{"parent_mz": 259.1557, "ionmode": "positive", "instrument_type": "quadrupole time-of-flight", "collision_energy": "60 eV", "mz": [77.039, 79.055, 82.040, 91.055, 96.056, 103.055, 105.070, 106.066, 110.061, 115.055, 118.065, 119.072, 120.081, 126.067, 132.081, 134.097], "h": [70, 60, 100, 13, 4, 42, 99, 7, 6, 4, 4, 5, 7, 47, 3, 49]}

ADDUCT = [M+H]+
FORMULA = C14H18N4O
SMILES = Cc1cccc(C)c1NCc1nnc2n1CCOC2
